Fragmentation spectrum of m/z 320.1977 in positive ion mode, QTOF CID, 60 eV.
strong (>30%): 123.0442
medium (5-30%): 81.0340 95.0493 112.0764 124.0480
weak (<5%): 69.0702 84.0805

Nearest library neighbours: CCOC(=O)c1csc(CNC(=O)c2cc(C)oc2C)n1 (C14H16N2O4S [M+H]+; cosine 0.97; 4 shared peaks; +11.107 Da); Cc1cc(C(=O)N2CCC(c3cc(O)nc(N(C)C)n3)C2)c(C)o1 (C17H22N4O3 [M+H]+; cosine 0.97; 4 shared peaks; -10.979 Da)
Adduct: [M+H]+
Possible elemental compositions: C17H25N3O3 (+2.6 ppm), C12H26ClN7O (+5.3 ppm), C12H23F2N7O (-8.7 ppm), C14H26F5NO (-9.5 ppm); 17 CHNOPSFCl formulas within 10 ppm
What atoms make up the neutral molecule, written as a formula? C17H25N3O3
Interpreted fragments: 123.0442 C7H7O2+; 112.0764 C6H10NO+; 81.0340 C5H5O+
Notes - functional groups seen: amide, urea, piperidine, piperazine, furan
Structure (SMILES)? Cc1cc(C(=O)N2CCN(C(=O)N3CCCCC3)CC2)c(C)o1
